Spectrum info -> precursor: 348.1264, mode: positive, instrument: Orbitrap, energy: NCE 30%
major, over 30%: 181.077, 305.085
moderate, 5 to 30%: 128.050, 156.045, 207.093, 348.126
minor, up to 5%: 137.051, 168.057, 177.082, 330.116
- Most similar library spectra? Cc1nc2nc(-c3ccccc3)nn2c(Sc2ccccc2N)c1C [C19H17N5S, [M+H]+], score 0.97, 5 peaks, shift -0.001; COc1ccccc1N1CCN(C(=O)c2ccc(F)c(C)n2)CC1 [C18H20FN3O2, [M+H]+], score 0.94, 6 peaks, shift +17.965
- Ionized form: [M+H]+
- Formula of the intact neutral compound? C18H19ClFN3O
- What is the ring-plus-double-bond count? 10
- What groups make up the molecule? amide; aniline nitrogen; benzene ring; pyridine; piperazine; aryl fluoride; aryl chloride
- Structural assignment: Cc1cc(C(=O)N2CCN(c3cc(Cl)ccc3C)CC2)ncc1F
